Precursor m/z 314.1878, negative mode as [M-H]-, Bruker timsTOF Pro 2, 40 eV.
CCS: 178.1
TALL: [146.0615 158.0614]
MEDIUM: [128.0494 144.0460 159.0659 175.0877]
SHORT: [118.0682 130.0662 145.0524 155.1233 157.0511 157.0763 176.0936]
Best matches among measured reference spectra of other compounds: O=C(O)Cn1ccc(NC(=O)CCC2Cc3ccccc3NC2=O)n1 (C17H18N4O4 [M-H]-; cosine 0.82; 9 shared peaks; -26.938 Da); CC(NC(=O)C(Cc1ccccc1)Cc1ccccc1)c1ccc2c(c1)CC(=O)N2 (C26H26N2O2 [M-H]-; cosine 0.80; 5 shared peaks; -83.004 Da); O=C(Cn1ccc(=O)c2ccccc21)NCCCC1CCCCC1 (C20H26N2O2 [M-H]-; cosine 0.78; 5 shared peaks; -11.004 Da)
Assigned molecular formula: C18H25N3O2
MS2 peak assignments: 175.0877 C10H11N2O-, 158.0614 C10H8NO-, 146.0615 C9H8NO-, 144.0460 C9H6NO-, 128.0494 C9H6N-
Which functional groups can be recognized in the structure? lactam, urea, benzene ring
Compound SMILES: CCCC1(CNC(=O)NCC2CC(=O)Nc3ccccc32)CC1
Identity: 1-[(2-oxo-1,2,3,4-tetrahydroquinolin-4-yl)methyl]-3-[(1-propylcyclopropyl)methyl]urea
